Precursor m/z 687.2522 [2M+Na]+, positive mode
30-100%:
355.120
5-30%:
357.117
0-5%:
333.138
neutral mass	332.1307
formula	C16H20N4O2S
instrument	Bruker timsTOF Pro 2
collision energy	stepped 20/40/60 eV
ccs	244.2
